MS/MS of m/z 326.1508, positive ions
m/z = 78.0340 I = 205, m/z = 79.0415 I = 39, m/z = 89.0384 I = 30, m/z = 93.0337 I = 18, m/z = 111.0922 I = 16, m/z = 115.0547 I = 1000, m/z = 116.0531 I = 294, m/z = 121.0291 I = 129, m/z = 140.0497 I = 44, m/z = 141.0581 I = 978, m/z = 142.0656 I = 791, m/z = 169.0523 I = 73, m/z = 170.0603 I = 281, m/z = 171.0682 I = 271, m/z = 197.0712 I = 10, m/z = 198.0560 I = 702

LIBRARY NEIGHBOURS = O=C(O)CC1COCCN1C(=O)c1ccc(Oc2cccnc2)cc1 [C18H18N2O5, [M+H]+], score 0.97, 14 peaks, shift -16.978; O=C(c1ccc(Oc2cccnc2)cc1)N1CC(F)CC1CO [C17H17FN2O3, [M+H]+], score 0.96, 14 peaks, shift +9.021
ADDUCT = [M+H]+
FORMULA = C18H19N3O3
RDBE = 11
NAME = 7-methyl-1-[4-(pyridin-3-yloxy)benzoyl]-1,4-diazepan-5-one
SMILES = CC1CC(=O)NCCN1C(=O)c1ccc(Oc2cccnc2)cc1
INSTRUMENT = Bruker timsTOF Pro 2
COLLISION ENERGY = 60 eV
CCS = 170.5
